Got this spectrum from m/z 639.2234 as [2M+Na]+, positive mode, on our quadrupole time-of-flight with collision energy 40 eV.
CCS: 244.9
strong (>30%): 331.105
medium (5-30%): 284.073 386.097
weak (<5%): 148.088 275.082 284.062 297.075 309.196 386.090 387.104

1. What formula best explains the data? C18H16N2O3
2. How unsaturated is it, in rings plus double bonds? 12
